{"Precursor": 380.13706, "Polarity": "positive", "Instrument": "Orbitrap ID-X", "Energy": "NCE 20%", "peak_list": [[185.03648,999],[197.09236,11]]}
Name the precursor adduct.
[M+H]+
Exact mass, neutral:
379.1299
Top-ranked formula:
C18H22ClN3O4
Enter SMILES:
COc1cc(CNC(=O)c2n[nH]c3c2CC(C)OC3C)cc(Cl)c1OC
